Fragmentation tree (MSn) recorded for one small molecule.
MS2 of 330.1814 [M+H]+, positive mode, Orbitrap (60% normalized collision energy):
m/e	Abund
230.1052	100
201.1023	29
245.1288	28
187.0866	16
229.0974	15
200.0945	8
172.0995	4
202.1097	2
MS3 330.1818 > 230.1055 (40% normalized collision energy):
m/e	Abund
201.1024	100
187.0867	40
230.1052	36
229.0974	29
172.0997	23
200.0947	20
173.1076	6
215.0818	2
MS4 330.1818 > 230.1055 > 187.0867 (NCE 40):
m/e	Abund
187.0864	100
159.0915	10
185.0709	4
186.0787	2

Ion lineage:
C18H24N3O3+ -(C5H10NO)-> C13H14N2O2+ -(C2H3O)-> C11H11N2O+
Question: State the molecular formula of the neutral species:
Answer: C18H23N3O3
Question: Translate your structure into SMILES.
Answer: O(C)c1cc(OC)c2nc(C)c3c(c2c1)CN(C(=O)NC(C)C)C3
